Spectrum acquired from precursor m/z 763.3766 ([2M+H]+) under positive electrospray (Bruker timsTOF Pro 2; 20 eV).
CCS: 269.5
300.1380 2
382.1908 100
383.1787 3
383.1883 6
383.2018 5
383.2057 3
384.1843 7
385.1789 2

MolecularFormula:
C17H27N5O3S
